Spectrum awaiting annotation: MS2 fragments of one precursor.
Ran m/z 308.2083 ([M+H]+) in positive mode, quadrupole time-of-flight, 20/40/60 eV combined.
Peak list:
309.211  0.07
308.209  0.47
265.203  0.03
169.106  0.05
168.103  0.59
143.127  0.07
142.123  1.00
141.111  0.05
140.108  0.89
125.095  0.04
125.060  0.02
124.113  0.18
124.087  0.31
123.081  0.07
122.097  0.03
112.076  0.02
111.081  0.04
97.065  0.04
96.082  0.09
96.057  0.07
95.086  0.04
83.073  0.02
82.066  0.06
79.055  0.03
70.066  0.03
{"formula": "C15H25N5O2", "name": "N-[(2-ethyl-5-methyl-2H-1,2,3-triazol-4-yl)methyl]-2-(oxolan-2-yl)pyrrolidine-1-carboxamide", "smiles": "CCn1nc(C)c(CNC(=O)N2CCCC2C2CCCO2)n1"}
